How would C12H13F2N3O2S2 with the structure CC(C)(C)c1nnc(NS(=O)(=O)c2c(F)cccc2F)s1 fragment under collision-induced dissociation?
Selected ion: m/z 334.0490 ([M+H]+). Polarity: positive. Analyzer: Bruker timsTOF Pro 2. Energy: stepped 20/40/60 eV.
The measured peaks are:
- 334.050|100 C12H14F2N3O2S2+
- 157.067|32
- 142.044|24 C5H8N3S+
- 98.084|7
- 115.020|7
- 113.020|6
- 129.015|5
- 176.982|5
- 83.060|4
- 277.986|3 C8H6F2N3O2S2+
- 82.065|3
- 101.020|3
- 101.004|3
- 101.042|3
- 159.064|2
